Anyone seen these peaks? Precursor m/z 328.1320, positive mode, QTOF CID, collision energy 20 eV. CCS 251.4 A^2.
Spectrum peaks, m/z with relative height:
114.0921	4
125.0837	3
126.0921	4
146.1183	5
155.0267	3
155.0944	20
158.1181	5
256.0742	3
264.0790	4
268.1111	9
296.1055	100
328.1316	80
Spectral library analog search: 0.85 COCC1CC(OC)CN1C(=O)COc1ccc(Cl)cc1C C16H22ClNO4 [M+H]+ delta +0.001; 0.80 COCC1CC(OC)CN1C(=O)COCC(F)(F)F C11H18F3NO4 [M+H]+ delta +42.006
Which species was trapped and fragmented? [M+H]+
Determine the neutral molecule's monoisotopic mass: 327.1237
Possible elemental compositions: C12H23F2N3OS2 (-1.0 ppm), C11H19F2N3O6 (+1.6 ppm), C16H22ClNO4 (+3.0 ppm), C10H17N9O2S (+6.5 ppm); 49 CHNOPSFCl formulas within 10 ppm
Elemental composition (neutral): C16H22ClNO4
Write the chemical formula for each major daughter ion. 296.1055 C15H19ClNO3+; 268.1111 C14H19ClNO2+; 264.0790 C14H15ClNO2+; 158.1181 C8H16NO2+; 155.0944 C8H13NO2+; 146.1183 C7H16NO2+; 126.0921 C7H12NO+; 114.0921 C6H12NO+
Groups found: amide; methoxy; benzene ring; pyrrolidine; aryl chloride
Best-matching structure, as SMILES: COCC1CC(OC)CN1C(=O)COc1ccc(Cl)c(C)c1
